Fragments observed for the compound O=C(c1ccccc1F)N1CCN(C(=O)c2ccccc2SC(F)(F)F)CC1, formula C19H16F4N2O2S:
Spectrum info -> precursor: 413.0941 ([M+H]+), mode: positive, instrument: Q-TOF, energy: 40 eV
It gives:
strong (>30%): 123.0246 204.9938
medium (5-30%): 135.9981 154.9968 176.9988
weak (<5%): 95.0297 192.0826
